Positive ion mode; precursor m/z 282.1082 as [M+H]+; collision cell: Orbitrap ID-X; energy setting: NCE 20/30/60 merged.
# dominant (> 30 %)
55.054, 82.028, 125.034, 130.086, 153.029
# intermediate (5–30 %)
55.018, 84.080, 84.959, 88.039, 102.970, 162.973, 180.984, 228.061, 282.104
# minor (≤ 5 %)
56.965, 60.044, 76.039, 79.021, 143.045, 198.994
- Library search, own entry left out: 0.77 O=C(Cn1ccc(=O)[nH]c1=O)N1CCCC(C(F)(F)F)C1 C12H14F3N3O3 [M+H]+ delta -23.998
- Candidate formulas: C12H15N3O5 (-0.9 ppm), C7H16ClN7O3 (+2.2 ppm), C18H13F2N (-2.4 ppm), C7H15F4N3O4 (+3.8 ppm); 12 CHNOPSFCl formulas within 5 ppm
- Based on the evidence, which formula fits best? C12H15N3O5
- double_bond_equivalents: 7
- Which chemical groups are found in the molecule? carboxylic acid, amide, pyrimidine
- Structure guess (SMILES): n1(CC(=O)N(CC(=O)O)CC2CC2)ccc(=O)[nH]c1=O
